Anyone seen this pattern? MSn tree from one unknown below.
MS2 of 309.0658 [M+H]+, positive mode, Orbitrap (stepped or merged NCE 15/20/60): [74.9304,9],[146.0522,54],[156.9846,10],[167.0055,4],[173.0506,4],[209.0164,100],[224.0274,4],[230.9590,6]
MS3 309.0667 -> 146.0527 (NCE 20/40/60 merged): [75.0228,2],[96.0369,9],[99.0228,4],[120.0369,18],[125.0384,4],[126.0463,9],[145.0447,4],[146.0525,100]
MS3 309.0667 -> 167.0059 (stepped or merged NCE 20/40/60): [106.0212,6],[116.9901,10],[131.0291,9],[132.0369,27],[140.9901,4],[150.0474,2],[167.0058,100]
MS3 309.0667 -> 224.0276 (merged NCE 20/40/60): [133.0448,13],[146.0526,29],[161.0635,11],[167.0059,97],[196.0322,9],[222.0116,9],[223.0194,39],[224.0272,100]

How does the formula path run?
C12H11ClFN6O+ -(C2H4ClN6O)-> C10H7F+
C12H11ClFN6O+ -(C3H6N6O)-> C9H5ClF+
C12H11ClFN6O+ -(CH3N5)-> C11H8ClFNO+
FORMULA: C12H10ClFN6O
SMILES: Nc1nnnn1NCc1ccc(-c2ccc(F)c(Cl)c2)o1
